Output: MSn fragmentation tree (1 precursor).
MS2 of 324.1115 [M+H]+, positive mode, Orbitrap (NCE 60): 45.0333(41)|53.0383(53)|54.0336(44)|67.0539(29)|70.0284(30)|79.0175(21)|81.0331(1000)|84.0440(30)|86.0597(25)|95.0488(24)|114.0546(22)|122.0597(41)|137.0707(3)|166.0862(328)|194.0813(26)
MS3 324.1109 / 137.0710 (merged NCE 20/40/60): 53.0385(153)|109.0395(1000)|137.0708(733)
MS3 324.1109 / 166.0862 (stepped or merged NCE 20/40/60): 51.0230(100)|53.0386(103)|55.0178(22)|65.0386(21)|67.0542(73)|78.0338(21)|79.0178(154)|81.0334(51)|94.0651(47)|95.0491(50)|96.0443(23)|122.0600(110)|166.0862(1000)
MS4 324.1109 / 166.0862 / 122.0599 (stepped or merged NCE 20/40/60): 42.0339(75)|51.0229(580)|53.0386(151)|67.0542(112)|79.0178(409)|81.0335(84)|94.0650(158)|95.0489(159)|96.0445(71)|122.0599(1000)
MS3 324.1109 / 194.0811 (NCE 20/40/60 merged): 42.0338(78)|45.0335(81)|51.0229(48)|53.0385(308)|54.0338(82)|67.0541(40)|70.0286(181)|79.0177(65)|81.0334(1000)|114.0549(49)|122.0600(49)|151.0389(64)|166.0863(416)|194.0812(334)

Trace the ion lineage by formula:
C15H19ClN3O3+, minus C6H7ClN2O gives C9H12NO2+, minus C2H4O gives C7H8NO+
C15H19ClN3O3+, minus C5H7ClN2 gives C10H12NO3+
FORMULA	C15H18ClN3O3
SMILES	Cc1nn(Cc2ccc(C(=O)N3CCOCC3)o2)c(C)c1Cl
